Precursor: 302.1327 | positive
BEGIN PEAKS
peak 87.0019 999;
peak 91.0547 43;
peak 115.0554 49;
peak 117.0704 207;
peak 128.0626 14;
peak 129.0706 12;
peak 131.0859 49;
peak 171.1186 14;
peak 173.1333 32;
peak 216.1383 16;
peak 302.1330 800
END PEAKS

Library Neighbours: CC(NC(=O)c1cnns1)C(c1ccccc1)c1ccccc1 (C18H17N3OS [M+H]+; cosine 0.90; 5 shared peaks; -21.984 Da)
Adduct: [M+H]+
Neutral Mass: 301.1249
Formula: C16H19N3OS
Fragments: 131.0859 C10H11+; 117.0704 C9H9+; 115.0554 C9H7+; 91.0547 C7H7+; 87.0019 C2H3N2S+
Rdbe: 9
Groups: amide, benzene ring
Smiles: CC(C)C1CC(CNC(=O)c2cnns2)c2ccccc21
Instrument: Bruker timsTOF Pro 2
Collision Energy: stepped 20/40/60 eV
Ccs: 172.4
